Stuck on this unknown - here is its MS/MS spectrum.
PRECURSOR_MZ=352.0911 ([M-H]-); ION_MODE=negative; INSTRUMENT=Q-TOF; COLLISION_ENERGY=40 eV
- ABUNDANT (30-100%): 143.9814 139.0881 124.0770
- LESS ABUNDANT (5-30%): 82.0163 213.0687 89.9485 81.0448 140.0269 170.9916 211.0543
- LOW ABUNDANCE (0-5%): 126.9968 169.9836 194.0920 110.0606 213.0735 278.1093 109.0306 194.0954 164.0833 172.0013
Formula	C14H19N5O2S2
Smiles	CC(C)(C)c1cc(NC(=O)CSc2nnc(NC3CC3)s2)on1
